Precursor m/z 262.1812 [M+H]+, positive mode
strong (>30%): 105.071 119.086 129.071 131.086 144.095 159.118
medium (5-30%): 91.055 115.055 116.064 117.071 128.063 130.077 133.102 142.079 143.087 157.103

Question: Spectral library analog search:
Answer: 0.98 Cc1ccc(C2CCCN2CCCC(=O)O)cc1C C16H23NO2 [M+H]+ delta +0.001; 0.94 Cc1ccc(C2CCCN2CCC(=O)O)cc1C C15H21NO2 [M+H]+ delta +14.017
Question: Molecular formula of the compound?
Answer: C16H23NO2
Question: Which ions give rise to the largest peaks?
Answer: 159.118 C12H15+, 144.095 C11H12+, 131.086 C10H11+, 129.071 C10H9+, 119.086 C9H11+, 117.071 C9H9+, 105.071 C8H9+, 91.055 C7H7+
Question: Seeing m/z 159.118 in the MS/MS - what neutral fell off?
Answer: C4H9NO2
Question: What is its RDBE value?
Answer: 6
Question: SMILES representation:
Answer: C(CCC(=O)O)N1CCCC1c1cccc(C)c1C
Question: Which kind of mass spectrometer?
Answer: Bruker timsTOF Pro 2
Question: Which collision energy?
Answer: 40 eV
Question: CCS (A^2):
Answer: 160.2
